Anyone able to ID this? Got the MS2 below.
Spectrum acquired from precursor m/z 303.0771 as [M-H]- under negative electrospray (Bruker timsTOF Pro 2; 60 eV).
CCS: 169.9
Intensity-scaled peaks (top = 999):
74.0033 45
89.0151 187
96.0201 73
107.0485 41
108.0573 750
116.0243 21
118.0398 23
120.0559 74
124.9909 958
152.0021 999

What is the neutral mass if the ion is [M-H]-? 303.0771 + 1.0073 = 304.0844 Da.
Entry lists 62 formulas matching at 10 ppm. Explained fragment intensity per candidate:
C8H10F2N8O3 -0.1 ppm, 100%
C10H16N4O5S +0.8 ppm, 100%
C13H13ClN6O +1.4 ppm, 100%
The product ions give C13H13ClN6O and C8H10F2N8O3 the same support; formula: C13H13ClN6O (+1.4 ppm, RDBE 10).
Interpretation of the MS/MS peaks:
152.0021 C6H3ClN3-, loss of C7H9N3O
124.9909 C5H2ClN2-, loss of C8H10N4O
120.0559 C6H6N3-, loss of C7H6ClN3O
108.0573 C5H6N3-, loss of C8H6ClN3O
96.0201 C3H2N3O-, loss of C10H10ClN3
89.0151 C5HN2-, loss of C8H11ClN4O
74.0033 C5N-, loss of C8H12ClN5O
ID: N#Cc1nc(NCC2CCOC2c2ncn[nH]2)ccc1Cl  FORMULA: C13H13ClN6O
